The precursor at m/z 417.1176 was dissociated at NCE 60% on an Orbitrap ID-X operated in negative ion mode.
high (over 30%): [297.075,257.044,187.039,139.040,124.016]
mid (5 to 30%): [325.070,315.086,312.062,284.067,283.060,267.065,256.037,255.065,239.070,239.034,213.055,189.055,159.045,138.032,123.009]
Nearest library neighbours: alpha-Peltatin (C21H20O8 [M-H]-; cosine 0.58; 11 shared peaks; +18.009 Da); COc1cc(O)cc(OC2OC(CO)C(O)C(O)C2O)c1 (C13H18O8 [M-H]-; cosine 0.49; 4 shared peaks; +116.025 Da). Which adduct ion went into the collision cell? [M-H]-. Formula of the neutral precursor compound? C21H22O9. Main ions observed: 297.075 C17H13O5-, 139.040 C7H7O3-, 124.016 C6H4O3-. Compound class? Lignans, neolignans and related compounds / Aryltetralin lignans. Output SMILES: COc1cc(C2c3cc4c(c(O)c3CC(CO)C2C(=O)O)OCO4)cc(OC)c1O.
